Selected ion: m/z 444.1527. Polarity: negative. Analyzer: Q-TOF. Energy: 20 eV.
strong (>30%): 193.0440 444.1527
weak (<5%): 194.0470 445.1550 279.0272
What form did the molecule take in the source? [M-H]-
Possible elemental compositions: C16H28FNO12 (+0.9 ppm), C21H27N5O2S2 (-1.4 ppm), C17H28F4N3O2PS (+5.3 ppm); 197 CHNOPSFCl formulas within 10 ppm
What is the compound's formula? C21H27N5O2S2
Major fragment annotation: 193.0440 C9H9N2OS-
Resolved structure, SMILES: Cc1sc2nc(CSC(C)C(=O)N3CCCCC3c3cnn(C)c3)[nH]c(=O)c2c1C
